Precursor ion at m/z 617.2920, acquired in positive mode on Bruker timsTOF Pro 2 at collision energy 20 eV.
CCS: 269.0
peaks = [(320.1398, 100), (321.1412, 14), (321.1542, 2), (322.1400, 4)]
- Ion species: [2M+Na]+
- Which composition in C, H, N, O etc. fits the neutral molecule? C14H23N3O2S
